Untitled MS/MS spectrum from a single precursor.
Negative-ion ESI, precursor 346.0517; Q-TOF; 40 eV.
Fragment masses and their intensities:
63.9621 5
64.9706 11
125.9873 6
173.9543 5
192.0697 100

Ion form [M-H]-; neutral M computed as 346.0517 + 1.0073 = 347.0590.
Accurate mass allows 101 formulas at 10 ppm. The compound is C14H18ClNO5S (-1.3 ppm, 6 rings plus double bonds).
My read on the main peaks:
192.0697 C7H14NO3S-, loss of C7H3ClO2
173.9543 C6H3ClO2S-, loss of C8H14NO3
64.9706 HO2S-, loss of C14H16ClNO3
63.9621 O2S-, loss of C14H17ClNO3
Substructure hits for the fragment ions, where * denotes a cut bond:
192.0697 *S(=O)(=O)N1CCC(C)OC(C)C1
173.9543 *c1cc(Cl)cc(S(*)(=O)=O)c1
The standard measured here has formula C14H18ClNO5S and structure CC1CCN(S(=O)(=O)c2cc(Cl)cc(C(=O)O)c2)CC(C)O1.
